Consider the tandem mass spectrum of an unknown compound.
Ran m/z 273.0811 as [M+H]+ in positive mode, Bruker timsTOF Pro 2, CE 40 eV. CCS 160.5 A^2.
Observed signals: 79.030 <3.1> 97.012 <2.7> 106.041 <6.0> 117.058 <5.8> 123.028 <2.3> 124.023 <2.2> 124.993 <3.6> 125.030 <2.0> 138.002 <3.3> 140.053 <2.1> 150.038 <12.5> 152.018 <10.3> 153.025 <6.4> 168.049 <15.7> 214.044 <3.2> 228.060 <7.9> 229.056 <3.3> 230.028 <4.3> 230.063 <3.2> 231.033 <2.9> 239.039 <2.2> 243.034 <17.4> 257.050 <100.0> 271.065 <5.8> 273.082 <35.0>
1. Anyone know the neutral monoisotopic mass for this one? 272.0732
2. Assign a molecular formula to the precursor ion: C13H13N4OS+
3. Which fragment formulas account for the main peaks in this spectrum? 257.050 C12H9N4OS+; 243.034 C11H7N4OS+; 230.028 C10H6N4OS+
4. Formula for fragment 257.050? C12H9N4OS+
5. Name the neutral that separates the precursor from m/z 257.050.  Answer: CH4
6. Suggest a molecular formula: C13H12N4OS
7. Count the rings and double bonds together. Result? 10
8. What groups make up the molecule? thiophene; pyrimidine
9. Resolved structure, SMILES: CC(C)c1csc2nc(-c3ccncn3)[nH]c(=O)c12
